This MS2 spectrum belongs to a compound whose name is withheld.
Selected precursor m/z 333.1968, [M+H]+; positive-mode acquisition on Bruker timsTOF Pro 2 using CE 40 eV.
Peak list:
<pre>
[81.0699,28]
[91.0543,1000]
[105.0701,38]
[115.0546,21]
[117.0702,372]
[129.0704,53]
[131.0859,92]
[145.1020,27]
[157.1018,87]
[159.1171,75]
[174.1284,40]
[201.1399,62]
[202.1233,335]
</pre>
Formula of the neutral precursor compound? C22H24N2O. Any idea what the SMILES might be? O=C(NCC#Cc1ccccc1)N1CCC(Cc2ccccc2)CC1.
